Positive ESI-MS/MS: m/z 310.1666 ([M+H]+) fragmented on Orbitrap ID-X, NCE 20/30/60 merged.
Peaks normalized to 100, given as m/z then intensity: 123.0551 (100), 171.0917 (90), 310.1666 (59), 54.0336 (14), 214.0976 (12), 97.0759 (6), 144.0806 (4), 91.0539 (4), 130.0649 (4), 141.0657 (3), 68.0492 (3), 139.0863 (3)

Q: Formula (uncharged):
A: C17H19N5O
Q: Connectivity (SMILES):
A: Cc1cc(C(=O)NCCc2ccn(-c3ccccc3)n2)n(C)n1
